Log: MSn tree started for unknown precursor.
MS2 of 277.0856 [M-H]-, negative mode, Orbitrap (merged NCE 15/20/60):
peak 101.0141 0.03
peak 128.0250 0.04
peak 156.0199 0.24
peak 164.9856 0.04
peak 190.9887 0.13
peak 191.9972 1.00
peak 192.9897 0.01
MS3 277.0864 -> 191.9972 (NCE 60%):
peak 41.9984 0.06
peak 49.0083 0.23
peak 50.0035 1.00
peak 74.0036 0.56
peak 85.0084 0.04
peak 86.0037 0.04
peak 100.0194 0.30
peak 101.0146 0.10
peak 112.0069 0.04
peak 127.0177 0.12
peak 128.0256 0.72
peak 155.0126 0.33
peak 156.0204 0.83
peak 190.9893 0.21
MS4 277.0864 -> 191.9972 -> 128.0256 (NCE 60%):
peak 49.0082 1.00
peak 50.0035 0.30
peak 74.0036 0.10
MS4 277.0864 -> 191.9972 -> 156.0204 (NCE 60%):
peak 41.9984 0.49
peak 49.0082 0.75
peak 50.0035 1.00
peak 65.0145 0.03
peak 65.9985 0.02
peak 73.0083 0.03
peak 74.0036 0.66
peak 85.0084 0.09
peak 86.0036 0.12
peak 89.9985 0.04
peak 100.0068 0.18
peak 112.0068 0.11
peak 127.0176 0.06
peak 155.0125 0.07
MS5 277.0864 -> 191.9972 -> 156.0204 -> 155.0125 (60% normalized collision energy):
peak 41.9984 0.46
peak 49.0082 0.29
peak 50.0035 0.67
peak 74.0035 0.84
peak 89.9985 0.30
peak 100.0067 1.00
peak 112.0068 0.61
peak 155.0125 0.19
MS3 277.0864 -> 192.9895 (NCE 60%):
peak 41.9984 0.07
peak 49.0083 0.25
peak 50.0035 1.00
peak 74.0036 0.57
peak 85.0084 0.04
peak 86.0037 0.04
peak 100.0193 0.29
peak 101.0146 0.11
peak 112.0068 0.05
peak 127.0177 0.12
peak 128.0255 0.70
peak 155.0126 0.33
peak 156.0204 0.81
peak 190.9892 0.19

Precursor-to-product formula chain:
C13H14ClN4O- -(C5H11N)-> C8H3ClN3O- -(CHClO)-> C7H2N3-
C13H14ClN4O- -(C5H11N)-> C8H3ClN3O- -(ClH)-> C8H2N3O- -(H)-> C8HN3O-
- Which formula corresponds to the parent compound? C13H15ClN4O
- SMILES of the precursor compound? CN(CC1CC1)C(=O)Nc1ccc(Cl)c2cn[nH]c12
